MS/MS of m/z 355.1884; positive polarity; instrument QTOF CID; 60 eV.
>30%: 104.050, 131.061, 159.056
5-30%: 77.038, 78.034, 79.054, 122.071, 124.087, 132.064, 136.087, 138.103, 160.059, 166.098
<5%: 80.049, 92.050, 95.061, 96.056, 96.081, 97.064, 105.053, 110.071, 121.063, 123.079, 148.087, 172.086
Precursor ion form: [M+H]+. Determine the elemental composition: C18H22N6O2. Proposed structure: O=C(c1cn2ccc(C)cc2n1)N(C)CC1OCCC1c1nc(C)n[nH]1.
